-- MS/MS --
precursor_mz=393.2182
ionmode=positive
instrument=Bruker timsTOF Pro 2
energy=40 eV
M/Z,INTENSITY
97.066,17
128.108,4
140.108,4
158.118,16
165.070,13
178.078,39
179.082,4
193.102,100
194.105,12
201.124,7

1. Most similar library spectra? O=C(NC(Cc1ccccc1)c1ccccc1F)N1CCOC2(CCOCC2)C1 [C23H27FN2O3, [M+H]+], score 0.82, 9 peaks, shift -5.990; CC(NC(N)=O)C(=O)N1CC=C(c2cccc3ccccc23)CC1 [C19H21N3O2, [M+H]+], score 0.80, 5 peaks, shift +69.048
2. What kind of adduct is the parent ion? [M+H]+
3. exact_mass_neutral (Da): 392.2100
4. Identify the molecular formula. C24H28N2O3
5. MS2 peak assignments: 193.102 C15H13+, 178.078 C14H10+, 165.070 C13H9+, 158.118 C8H16NO2+, 97.066 C6H9O+
6. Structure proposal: O=C(NC1CCc2ccc(-c3ccccc3)cc21)N1CCOC2(CCOCC2)C1
